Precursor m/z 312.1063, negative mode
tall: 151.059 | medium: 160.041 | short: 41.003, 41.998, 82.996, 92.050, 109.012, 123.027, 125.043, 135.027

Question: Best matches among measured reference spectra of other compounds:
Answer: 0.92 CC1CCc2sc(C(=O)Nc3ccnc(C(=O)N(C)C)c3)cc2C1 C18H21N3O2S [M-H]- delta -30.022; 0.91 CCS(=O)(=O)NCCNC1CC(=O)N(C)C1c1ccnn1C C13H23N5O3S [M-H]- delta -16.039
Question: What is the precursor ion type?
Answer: [M-H]-
Question: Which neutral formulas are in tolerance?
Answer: C18H19NO2S (-0.2 ppm), C12H18F3NO5 (-0.4 ppm), C13H22F3NS2 (-3.2 ppm), C12H22Cl2FN3O (+3.8 ppm); 20 CHNOPSFCl formulas within 5 ppm
Question: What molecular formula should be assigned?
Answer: C18H19NO2S
Question: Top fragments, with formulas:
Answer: 160.041 C9H6NO2-; 151.059 C9H11S-; 109.012 C6H5S-; 41.998 CNO-
Question: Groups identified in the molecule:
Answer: amide, ketone, benzene ring, thiophene
Question: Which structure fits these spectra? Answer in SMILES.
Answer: s1cc(C(=O)Nc2cccc(C(C)=O)c2)c2c1CC(C)CC2
Question: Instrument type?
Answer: Orbitrap ID-X
Question: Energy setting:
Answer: NCE 60%
